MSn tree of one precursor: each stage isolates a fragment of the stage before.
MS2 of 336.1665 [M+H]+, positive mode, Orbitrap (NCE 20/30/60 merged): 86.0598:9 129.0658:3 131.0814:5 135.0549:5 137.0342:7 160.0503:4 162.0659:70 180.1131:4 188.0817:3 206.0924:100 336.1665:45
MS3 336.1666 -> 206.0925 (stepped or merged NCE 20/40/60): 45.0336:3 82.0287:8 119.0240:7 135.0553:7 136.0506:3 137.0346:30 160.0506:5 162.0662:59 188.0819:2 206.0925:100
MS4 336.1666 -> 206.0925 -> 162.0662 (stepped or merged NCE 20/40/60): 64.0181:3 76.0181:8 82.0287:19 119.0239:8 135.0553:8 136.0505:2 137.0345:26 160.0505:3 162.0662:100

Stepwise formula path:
C15H22N5O4+ -(C5H10N2O2)-> C10H12N3O2+ -(C2H4O)-> C8H8N3O+
formula	C15H21N5O4
smiles	NC(=O)C1CN(C(=O)Nc2ccc(N3CCOCC3)nc2)CCO1
name	N4-[6-(morpholin-4-yl)pyridin-3-yl]morpholine-2,4-dicarboxamide
